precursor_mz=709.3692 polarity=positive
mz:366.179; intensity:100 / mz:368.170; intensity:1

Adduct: [2M+Na]+
Formula: C19H25N3O3
Fragments: 366.179 C19H25N3NaO3+
Instrument: Bruker timsTOF Pro 2
Collision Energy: 40 eV
Ccs: 264.0
